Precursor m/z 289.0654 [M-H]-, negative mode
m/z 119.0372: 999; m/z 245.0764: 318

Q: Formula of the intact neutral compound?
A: C14H14N2O3S
Q: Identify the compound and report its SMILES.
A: CC(C)(NC(=O)c1ccc(C(=O)O)cc1)c1nccs1
Q: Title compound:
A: 4-{[2-(1,3-thiazol-2-yl)propan-2-yl]carbamoyl}benzoic acid
Q: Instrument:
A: Bruker timsTOF Pro 2
Q: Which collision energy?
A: 40 eV
Q: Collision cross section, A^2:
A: 189.3
